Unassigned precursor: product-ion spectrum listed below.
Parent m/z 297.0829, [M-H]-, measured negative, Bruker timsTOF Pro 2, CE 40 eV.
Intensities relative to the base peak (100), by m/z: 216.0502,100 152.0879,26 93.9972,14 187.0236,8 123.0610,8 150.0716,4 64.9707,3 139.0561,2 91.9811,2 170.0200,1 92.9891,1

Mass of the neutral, [M-H]- basis: 297.0829 + 1.0073 = 298.0902 Da
Taking C12H15FN4O2S from the 45 candidates at 10 ppm (+0.7 ppm error, RDBE 7).
Product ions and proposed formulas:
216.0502 C9H11FNO2S-, loss of C3H3N3
187.0236 C8H8FO2S-, loss of C4H6N4
123.0610 C8H8F-, loss of C4H6N4O2S
93.9972 CH4NO2S-, loss of C11H10FN3
64.9707 HO2S-, loss of C12H13FN4
Portions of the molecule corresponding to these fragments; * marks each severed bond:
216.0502 *N(C)S(=O)(=O)c1cc(C)c(F)c(C)c1
187.0236 *S(=O)(=O)c1cc(C)c(F)c(C)c1
123.0610 *c1cc(C)c(F)c(C)c1
93.9972 *N(C)S(*)(=O)=O
Confirmed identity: 4-fluoro-N,3,5-trimethyl-N-[(4H-1,2,4-triazol-3-yl)methyl]benzene-1-sulfonamide, C12H15FN4O2S, Cc1cc(S(=O)(=O)N(C)Cc2nnc[nH]2)cc(C)c1F
